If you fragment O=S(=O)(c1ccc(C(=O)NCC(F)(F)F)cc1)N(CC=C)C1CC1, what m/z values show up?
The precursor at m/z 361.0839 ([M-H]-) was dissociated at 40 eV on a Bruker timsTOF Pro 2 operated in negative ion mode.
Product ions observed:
# +++ (>30%)
201.0411
# ++ (5-30%)
76.0012; 103.9957; 139.9941; 178.0315; 181.0347; 225.9987
# + (<5%)
124.0025; 149.0276; 158.0248; 160.0434; 161.0288; 196.9944
CCS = 181.9
